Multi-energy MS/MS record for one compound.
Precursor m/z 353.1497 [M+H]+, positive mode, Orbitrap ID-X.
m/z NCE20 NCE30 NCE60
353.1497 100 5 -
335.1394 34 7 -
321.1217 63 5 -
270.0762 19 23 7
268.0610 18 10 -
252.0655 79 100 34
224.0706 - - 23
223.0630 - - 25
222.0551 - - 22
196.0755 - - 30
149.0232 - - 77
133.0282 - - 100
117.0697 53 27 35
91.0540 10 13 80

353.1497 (C20H21N2O4+) dominates at low energy and 133.0282 (C8H5O2+) at high energy.
- Anyone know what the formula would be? C20H20N2O4
- In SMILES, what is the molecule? O=C(O)c1cccc(C(=O)Nc2cccc(C(=O)N3CCCCC3)c2)c1
